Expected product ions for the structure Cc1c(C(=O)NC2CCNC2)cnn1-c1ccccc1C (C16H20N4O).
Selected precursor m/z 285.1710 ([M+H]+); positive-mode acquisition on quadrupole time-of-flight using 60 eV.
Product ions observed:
strong (>30%): 77.039 [C6H5+] 91.055 [C7H7+] 103.055 130.066 143.074 144.081 155.061 [C10H7N2+] 156.069 [C10H8N2+] 184.064 [C11H8N2O+] 199.088 [C12H11N2O+]
medium (5-30%): 115.055 117.058
